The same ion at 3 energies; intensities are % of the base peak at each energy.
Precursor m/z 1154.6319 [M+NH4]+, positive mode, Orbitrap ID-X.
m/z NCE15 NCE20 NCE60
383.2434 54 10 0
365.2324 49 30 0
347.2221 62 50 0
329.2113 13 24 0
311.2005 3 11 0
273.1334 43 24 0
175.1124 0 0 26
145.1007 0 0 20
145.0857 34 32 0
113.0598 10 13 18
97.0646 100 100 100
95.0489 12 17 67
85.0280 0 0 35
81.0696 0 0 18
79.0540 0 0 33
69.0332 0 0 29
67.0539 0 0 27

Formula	C55H92O24
Class	Steroidal glycosides
Smiles	O1C(OC2C(C)OC(OC3CCC4(C)C(=CCC5(O)C4C(O)C(O)C4(C)C(C(C)O)CCC54O)C3)CC2OC)CC(OC)C(OC2CC(OC)C(OC3OC(C)C(OC4OC(CO)C(O)C(O)C4O)C(OC)C3O)C(C)O2)C1C
Reported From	Hoya carnosa
